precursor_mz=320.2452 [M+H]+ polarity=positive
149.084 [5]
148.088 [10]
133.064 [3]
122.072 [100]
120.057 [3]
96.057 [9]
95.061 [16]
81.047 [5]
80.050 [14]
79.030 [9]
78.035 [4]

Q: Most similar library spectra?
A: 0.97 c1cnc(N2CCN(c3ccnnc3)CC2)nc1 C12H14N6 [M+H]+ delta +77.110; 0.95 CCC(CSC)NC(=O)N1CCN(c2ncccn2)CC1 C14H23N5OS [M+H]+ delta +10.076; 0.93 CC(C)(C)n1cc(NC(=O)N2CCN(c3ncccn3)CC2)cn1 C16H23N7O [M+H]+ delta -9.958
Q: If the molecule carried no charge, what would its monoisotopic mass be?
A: 319.2372
Q: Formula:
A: C17H29N5O
Q: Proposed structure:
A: CC(C)C(CNC(=O)N1CCN(c2ncccn2)CC1)C(C)C
Q: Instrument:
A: Bruker timsTOF Pro 2
Q: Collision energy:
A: 60 eV
Q: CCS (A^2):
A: 176.1
